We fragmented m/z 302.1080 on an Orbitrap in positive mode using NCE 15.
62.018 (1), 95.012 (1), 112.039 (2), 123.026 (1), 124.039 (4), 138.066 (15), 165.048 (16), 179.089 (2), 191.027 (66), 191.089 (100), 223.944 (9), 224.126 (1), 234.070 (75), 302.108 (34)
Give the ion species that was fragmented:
[M+H]+
What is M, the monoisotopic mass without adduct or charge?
301.0997
Which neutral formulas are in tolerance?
C9H10F3N9 (-1.3 ppm), C14H15N5OS (+3.3 ppm), C13H17ClFN3O2 (+4.6 ppm); 19 CHNOPSFCl formulas within 5 ppm
Q: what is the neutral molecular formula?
C14H15N5OS
Structure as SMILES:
Cc1nc(-n2cccc2)sc1C(=O)NCCn1cccn1
What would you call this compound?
4-methyl-N-[2-(1H-pyrazol-1-yl)ethyl]-2-(1H-pyrrol-1-yl)-1,3-thiazole-5-carboxamide
